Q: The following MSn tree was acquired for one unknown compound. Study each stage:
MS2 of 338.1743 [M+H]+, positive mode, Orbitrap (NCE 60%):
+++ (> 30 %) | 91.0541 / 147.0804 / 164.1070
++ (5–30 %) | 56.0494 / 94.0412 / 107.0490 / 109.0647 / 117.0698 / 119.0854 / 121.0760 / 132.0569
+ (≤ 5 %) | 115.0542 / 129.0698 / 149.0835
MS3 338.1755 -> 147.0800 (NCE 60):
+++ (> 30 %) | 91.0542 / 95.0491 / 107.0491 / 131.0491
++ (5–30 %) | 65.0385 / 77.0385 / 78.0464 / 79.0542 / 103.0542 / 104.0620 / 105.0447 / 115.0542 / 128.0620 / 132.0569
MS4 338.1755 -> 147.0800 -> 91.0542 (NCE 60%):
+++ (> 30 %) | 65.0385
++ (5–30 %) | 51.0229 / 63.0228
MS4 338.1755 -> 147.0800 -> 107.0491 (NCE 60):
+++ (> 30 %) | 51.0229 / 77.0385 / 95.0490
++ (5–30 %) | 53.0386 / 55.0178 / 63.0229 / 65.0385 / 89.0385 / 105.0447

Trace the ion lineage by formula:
C21H24NO3+ -(C11H13NO2)-> C10H11O+ -(C3H4O)-> C7H7+
C21H24NO3+ -(C11H13NO2)-> C10H11O+ -(C3H4)-> C7H7O+
Formula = C21H23NO3
Smiles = c1ccc(C2(NC(=O)C3CCCc4c(O)cccc43)CC2)cc1OC
